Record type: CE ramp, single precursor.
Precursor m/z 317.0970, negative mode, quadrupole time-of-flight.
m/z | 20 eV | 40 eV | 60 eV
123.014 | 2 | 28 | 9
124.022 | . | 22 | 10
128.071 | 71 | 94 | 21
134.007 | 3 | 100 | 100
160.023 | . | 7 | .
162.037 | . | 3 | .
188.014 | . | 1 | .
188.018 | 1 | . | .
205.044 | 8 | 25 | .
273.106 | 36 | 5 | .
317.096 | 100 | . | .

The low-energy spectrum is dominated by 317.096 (C16H17N2O3S-), the high-energy spectrum by 134.007 (C7H4NS-).
{"adduct": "[M-H]-", "fragments": "273.106 C15H17N2OS-, 205.044 C10H9N2OS-, 134.007 C7H4NS-, 128.071 C6H10NO2-", "formula": "C16H18N2O3S", "smiles": "CC1(C(=O)O)CCN(C(=O)CCc2nc3ccccc3s2)C1"}
